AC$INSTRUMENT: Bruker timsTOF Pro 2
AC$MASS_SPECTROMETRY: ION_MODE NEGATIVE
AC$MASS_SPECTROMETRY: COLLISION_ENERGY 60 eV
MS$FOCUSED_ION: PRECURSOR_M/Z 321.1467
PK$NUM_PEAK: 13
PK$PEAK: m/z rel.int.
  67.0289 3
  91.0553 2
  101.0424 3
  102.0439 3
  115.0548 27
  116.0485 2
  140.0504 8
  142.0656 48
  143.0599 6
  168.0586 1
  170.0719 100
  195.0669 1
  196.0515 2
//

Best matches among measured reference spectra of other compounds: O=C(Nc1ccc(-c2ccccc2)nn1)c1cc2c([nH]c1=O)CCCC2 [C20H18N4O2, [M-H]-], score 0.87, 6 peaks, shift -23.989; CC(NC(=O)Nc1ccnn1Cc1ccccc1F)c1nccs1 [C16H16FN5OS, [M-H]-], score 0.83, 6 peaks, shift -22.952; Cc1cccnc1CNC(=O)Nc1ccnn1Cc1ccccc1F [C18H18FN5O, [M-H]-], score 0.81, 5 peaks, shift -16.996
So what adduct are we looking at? [M-H]-
Formula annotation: C17H18N6O
Interpreted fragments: 170.0719 C10H8N3-; 140.0504 C10H6N-
Connectivity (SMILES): O=C(NCCCn1ccnc1)Nc1ccc(-c2ccccc2)nn1
